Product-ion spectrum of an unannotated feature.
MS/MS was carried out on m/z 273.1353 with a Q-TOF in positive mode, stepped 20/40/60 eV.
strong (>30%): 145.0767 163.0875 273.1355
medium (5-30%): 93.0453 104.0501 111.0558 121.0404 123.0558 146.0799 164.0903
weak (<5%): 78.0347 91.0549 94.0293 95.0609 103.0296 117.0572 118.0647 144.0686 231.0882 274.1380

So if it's [M+H]+, the molecule itself is 273.1353 - 1.0073 = 272.1280 Da.
How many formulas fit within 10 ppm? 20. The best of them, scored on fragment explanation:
C11H17FN4O3 -1.6 ppm, 64%
C14H16N4O2 +2.6 ppm, 96%
C12H21N2O3P -3.5 ppm, 60%
C9H17ClN8 +5.7 ppm, 56%
C11H20N4O2S -9.8 ppm, 62%
The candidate C14H16N4O2 wins on explained fragment intensity; error +2.6 ppm, RDBE 9.
Proposed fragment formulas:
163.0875 C9H11N2O+, loss of C5H6N2O
145.0767 C9H9N2+, loss of C5H8N2O2
123.0558 C6H7N2O+, loss of C8H10N2O
121.0404 C6H5N2O+, loss of C8H12N2O
111.0558 C5H7N2O+, loss of C9H10N2O
104.0501 C7H6N+, loss of C7H11N3O2
103.0296 C6H3N2+, loss of C8H14N2O2
93.0453 C5H5N2+, loss of C9H12N2O2
78.0347 C5H4N+, loss of C9H13N3O2
Rough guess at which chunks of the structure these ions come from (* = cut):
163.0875 *C(=O)c1cccnc1NC(C)C
111.0558 *Nc1ncccc1O
Our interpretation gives N-(3-hydroxypyridin-2-yl)-2-[(propan-2-yl)amino]pyridine-3-carboxamide (C14H16N4O2): CC(C)Nc1ncccc1C(=O)Nc1ncccc1O
Alternative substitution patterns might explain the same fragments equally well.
